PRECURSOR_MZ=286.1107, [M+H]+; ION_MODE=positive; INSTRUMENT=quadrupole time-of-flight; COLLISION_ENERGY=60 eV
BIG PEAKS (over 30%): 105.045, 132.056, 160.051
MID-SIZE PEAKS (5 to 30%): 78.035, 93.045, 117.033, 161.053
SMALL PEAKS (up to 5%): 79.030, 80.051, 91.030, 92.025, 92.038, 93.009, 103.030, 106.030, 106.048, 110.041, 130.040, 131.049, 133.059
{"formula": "C14H12FN5O", "precursor_ion": "C14H13FN5O+", "groups": "amide, pyridine, pyrazole, pyrimidine, aryl fluoride", "smiles": "c1nn2ccc(C)nc2c1C(=O)NCc1ccc(F)cn1"}
